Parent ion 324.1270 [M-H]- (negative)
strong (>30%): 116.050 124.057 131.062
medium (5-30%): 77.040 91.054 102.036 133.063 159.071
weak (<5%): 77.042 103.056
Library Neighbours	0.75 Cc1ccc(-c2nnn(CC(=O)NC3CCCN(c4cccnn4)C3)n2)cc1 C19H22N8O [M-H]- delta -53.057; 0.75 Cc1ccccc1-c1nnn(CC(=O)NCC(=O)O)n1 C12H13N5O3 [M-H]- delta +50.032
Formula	C17H16FN5O
Precursor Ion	C17H15FN5O-
Smiles	Cc1ccc(NC(=O)Cn2nnc(-c3ccccc3C)n2)cc1F
Instrument	Bruker timsTOF Pro 2
Collision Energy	60 eV
Ccs	182.8
